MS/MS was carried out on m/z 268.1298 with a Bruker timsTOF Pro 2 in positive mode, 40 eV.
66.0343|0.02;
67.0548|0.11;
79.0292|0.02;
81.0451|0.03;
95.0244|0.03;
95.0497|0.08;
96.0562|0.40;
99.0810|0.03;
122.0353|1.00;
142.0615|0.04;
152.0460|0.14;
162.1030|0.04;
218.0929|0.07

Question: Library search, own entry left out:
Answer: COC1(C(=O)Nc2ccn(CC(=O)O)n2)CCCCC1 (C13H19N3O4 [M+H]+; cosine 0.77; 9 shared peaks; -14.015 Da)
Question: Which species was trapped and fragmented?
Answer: [M+H]+
Question: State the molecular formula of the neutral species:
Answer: C12H17N3O4
Question: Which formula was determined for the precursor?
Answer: C12H18N3O4+
Question: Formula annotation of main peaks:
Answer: 152.0460 C6H6N3O2+, 122.0353 C5H4N3O+, 96.0562 C4H6N3+, 95.0497 C6H7O+, 67.0548 C5H7+
Question: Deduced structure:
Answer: COC(C(=O)Nc1ccn(CC(=O)O)n1)C1CCC1
